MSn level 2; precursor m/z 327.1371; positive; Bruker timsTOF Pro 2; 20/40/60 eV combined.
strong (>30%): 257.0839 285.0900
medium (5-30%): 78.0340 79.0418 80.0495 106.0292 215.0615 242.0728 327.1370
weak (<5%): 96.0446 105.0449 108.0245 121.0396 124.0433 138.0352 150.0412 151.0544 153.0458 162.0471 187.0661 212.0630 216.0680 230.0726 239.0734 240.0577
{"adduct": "[M+H]+", "candidate_formulas": "C16H15FN6O (+2.1 ppm), C12H20F2N2O6 (+2.7 ppm), C16H23FN2S2 (+3.5 ppm), C17H24Cl2N2 (-5.6 ppm), C13H27O5PS (-5.7 ppm); 54 CHNOPSFCl formulas within 10 ppm", "formula": "C16H15FN6O", "neutral_losses": "C3H6 (propene) to 285.0900", "smiles": "CC(C)n1nnnc1-c1ccc(NC(=O)c2cccnc2)cc1F"}
